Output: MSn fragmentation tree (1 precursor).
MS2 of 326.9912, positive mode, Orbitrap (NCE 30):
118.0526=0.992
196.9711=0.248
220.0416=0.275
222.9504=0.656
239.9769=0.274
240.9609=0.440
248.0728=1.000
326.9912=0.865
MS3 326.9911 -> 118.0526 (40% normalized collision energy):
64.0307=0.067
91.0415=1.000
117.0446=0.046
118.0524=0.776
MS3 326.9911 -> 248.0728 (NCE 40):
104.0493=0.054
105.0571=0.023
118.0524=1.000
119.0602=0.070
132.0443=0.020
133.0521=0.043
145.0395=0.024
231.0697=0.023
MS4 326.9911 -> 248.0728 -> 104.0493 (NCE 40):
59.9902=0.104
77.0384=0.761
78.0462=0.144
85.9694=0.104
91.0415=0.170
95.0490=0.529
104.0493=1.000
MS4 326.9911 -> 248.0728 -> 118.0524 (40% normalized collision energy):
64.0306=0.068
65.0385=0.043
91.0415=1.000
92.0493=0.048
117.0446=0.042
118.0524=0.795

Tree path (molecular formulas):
C11H12BrN4OS+ -(Br)-> C11H12N4OS+
Question: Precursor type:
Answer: [M+H]+
Question: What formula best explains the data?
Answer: C11H11BrN4OS
Question: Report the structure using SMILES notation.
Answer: CCSc1nc(=O)c(-c2cc(Br)ccc2N)n[nH]1
